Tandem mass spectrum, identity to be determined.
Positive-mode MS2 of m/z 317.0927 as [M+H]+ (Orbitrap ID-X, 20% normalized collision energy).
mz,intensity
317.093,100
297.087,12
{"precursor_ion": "C14H16F3N2OS+", "neutral_losses": "FH (hydrogen fluoride) to 297.087", "formula": "C14H15F3N2OS", "smiles": "C1CN(c2nc3c(C(F)(F)F)cccc3s2)CCC1CO"}
